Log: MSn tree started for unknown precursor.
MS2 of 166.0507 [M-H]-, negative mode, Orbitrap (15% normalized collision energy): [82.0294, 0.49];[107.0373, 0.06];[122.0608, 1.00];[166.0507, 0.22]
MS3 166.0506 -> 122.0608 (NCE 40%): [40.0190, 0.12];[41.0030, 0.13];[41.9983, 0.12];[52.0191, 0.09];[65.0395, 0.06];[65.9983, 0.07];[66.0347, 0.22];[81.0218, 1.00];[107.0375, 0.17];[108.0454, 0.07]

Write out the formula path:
C8H8NO3- -(CO2)-> C7H8NO-
{"formula": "C8H9NO3", "smiles": "Cc1onc(C2CC2)c1C(=O)O"}
